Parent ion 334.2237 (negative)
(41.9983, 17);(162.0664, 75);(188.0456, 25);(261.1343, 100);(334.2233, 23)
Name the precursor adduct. [M-H]-
Uncharged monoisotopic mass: 335.2321
Determine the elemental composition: C17H29N5O2
Assigned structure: CCN(CC)C(=O)Nc1cc(NC(=O)N(CC)CC)c(C)nc1C
Which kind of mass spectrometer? Orbitrap ID-X, MSn scans merged into one pseudo-MS2
Energy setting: stepped or merged NCE 20/30/40/60
